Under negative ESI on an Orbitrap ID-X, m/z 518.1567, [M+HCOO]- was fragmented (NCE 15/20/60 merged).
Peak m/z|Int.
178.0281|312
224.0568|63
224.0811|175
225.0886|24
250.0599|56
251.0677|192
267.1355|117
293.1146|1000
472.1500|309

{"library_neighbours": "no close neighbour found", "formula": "C22H19F4N7O", "fragments": "472.1500 C22H18F4N7O-; 267.1355 C14H15N6-", "smiles": "CC(C)n1nc(-c2ccc(NC(=O)Nc3cc(C(F)(F)F)ccc3F)cc2)c2c(N)ncnc21", "name": "AD80"}
